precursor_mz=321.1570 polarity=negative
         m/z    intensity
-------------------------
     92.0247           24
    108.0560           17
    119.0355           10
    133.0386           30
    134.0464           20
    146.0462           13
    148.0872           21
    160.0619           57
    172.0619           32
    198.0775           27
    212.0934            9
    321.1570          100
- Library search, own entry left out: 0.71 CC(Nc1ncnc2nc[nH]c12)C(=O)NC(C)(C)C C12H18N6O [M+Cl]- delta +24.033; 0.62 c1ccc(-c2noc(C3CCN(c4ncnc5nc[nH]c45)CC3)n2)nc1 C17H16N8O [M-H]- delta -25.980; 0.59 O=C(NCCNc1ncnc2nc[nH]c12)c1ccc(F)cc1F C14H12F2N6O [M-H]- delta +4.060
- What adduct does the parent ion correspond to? [M-H]-
- Formula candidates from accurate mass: C15H28ClFN2S (-0.9 ppm), C13H24F2N4OS (+1.2 ppm), C16H18N8 (-3.6 ppm), C14H26O8 (+4.7 ppm); 15 CHNOPSFCl formulas within 5 ppm
- Assigned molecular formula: C16H18N8
- Peak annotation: 198.0775 C10H8N5-; 172.0619 C8H6N5-; 160.0619 C7H6N5-; 133.0386 C5H3N5-; 92.0247 C4H2N3-
- Identify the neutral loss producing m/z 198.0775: C6H9N3
- Proposed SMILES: Cc1cc(N2CC3CN(c4ncnc5nc[nH]c45)CC3C2)ncn1
- MS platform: Orbitrap ID-X
- Which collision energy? NCE 60%
